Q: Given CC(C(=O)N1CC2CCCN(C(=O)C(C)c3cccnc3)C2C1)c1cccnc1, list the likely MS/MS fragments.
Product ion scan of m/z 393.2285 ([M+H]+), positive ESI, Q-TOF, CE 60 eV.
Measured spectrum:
77.039  6 "C6H5+"
78.034  11 "C5H4N+"
79.055  5 "C6H7+"
106.066  100 "C7H8N+"
108.081  5 "C7H10N+"
110.097  18 "C7H12N+"
127.123  20 "C7H15N2+"
134.061  13 "C8H8NO+"
Ion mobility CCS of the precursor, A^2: 188.4
